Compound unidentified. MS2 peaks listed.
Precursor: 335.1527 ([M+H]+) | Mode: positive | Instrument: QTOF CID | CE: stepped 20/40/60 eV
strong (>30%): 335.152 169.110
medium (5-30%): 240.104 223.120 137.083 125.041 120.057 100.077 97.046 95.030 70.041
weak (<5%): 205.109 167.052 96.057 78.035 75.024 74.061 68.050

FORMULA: C16H19FN4O3
SMILES: C(COc1ccc(F)cc1)C(=O)N1CC(OC)CC1c1ncn[nH]1
NAME: 3-(4-fluorophenoxy)-1-[(2S,4R)-4-methoxy-2-(1H-1,2,4-triazol-5-yl)pyrrolidin-1-yl]propan-1-one
